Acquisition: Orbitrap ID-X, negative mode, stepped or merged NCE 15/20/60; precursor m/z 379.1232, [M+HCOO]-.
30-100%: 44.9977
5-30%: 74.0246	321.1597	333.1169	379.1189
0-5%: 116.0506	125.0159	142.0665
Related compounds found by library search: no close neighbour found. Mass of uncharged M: 334.1248. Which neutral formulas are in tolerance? C15H23FO5S (-0.1 ppm), C18H20ClFN2O (+0.5 ppm), C8H23FN6O3S2 (-2.1 ppm), C9H24FN4O4PS (+3.0 ppm), C8H20F2N6O4S (+4.5 ppm); 34 CHNOPSFCl formulas within 5 ppm. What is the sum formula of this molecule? C18H20ClFN2O. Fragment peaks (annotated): 333.1169 C18H19ClFN2O-; 116.0506 C8H6N-. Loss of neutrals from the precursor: CH2O2 (formic acid from the adduct) to 333.1169. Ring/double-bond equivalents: 9. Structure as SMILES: CN(C)C(CNC(=O)Cc1ccc(Cl)cc1)c1ccc(F)cc1.
